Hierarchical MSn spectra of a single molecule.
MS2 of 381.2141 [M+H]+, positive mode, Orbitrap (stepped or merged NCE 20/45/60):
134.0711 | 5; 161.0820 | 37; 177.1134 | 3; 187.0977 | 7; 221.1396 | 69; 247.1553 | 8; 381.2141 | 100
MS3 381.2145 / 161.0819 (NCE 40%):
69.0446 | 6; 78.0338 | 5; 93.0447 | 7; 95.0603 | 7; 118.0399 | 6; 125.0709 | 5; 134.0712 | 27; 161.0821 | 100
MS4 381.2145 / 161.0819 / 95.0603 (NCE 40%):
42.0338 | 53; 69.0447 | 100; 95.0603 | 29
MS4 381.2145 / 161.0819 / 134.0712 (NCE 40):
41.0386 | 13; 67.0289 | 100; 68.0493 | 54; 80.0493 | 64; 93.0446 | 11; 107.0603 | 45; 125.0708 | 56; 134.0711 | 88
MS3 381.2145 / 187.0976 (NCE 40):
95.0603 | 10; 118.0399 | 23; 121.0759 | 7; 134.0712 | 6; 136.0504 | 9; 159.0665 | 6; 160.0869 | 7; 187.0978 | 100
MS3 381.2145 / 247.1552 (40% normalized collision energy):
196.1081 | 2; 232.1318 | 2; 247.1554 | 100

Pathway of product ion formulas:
C19H25N8O+, minus C11H16N4O gives C8H9N4+, minus C3H2N2 gives C5H7N2+
C19H25N8O+, minus C11H16N4O gives C8H9N4+, minus CHN gives C7H8N3+
C19H25N8O+, minus C9H14N4O gives C10H11N4+
C19H25N8O+, minus C6H6N4 gives C13H19N4O+
formula	C19H24N8O
smiles	N1(c2cc(C)nc(N3CCN(c4ccn5nccc5n4)CC3)n2)CCOCC1
